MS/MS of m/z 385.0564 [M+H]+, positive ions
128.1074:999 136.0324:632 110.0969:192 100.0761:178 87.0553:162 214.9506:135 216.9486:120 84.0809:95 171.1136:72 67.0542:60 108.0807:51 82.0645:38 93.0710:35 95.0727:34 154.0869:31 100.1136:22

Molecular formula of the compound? C16H18BrFN2O3
Structure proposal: O=C(NC1COc2cc(F)c(Br)cc21)N1CCOCC2(CC2)C1
What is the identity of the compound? N-(5-bromo-6-fluoro-2,3-dihydro-1-benzofuran-3-yl)-5-oxa-8-azaspiro[2.6]nonane-8-carboxamide
MS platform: Bruker timsTOF Pro 2
Collision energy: 40 eV
CCS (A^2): 177.2
